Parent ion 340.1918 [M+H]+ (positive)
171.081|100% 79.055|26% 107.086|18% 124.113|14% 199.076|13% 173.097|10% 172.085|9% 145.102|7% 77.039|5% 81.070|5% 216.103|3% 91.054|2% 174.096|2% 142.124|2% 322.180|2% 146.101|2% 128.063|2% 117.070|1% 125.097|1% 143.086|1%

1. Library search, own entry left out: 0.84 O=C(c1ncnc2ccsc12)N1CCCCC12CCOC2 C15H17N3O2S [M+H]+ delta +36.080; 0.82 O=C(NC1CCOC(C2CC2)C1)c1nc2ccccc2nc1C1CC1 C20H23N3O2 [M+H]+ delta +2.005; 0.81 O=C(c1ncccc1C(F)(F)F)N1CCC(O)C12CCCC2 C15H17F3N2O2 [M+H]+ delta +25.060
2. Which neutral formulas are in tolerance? C12H27FN5O3P (+2.9 ppm), C21H25NO3 (+3.2 ppm), C14H22FN7O2 (+7.7 ppm), C11H29N7OS2 (-8.8 ppm), C15H30ClNO5 (+9.6 ppm); 30 CHNOPSFCl formulas within 10 ppm
3. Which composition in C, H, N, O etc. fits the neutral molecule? C21H25NO3
4. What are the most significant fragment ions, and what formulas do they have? 199.076 C13H11O2+, 171.081 C12H11O+, 124.113 C8H14N+, 107.086 C8H11+, 79.055 C6H7+
5. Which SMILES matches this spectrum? O=C(Cc1coc2cc3c(cc12)CCC3)NC1C2CCC(C2)C1CO
6. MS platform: Bruker timsTOF Pro 2
7. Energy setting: 40 eV
8. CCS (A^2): 183.3
